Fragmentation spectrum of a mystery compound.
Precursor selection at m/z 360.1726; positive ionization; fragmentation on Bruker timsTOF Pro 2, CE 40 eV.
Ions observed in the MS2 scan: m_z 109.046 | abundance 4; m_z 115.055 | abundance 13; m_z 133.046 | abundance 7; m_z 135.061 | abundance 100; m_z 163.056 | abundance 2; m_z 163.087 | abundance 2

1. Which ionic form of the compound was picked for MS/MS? [M+H]+
2. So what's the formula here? C19H22FN3O3
3. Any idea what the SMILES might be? c1cccc(F)c1C1(C(=O)NCC2CC(c3nc(C)no3)CC2O)CC1
